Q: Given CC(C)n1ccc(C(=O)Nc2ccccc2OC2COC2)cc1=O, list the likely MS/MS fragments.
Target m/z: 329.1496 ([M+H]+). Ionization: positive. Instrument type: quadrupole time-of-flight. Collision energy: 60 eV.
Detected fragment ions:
s (30-100%): m/z 66.0342 [C4H4N+], 94.0290 [C5H4NO+], 95.0364 [C5H5NO+], 122.0240 [C6H4NO2+]
m (5-30%): m/z 67.0183, 77.0387 [C6H5+], 120.0448 [C7H6NO+], 134.0604 [C8H8NO+]
CCS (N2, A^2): 171.7
